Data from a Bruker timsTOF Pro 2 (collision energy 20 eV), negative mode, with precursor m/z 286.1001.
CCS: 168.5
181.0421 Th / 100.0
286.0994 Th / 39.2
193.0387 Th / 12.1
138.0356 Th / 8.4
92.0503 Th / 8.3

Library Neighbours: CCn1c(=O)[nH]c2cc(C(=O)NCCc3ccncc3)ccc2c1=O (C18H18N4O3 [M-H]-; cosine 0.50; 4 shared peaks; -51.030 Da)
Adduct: [M-H]-
Neutral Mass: 287.1070
Formula: C15H14FN3O2
Fragments: 181.0421 C8H6FN2O2-; 138.0356 C7H5FNO-; 92.0503 C6H6N-
Smiles: NC(=O)c1cc(F)cc(C(=O)NCCc2ccccn2)c1
